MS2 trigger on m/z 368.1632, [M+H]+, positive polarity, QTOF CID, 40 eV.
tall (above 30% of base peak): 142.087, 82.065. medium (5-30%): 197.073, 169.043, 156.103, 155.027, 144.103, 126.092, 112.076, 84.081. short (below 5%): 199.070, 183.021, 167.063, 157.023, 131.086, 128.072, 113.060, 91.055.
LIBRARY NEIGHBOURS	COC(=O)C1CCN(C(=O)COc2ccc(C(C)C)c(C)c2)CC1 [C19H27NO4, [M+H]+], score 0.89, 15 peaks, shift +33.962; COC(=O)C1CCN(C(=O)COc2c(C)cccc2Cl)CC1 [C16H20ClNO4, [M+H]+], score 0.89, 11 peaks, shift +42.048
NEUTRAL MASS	367.1550
FORMULA	C19H26ClNO4
PRECURSOR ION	C19H27ClNO4+
DIAGNOSTIC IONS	84.081 = tetrahydropyridinium (piperidine type)
SMILES	COC(=O)C1CCN(C(=O)COc2cc(C(C)C)c(Cl)cc2C)CC1
